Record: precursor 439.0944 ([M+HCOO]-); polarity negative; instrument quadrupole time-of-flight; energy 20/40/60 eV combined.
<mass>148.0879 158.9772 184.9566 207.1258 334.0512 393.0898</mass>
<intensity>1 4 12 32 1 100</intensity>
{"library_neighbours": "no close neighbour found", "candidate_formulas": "C18H20Cl2N4O2 (-0.3 ppm), C17H19F4O4P (+1.2 ppm), C23H19ClO4 (-2.5 ppm), C21H16ClFN4O (-8.8 ppm); 193 CHNOPSFCl formulas within 10 ppm", "formula": "C18H20Cl2N4O2", "rdbe": "10", "smiles": "CC(=O)NC1CN(C(=O)Cc2cc(Cl)ccc2Cl)CC1c1ccnn1C"}
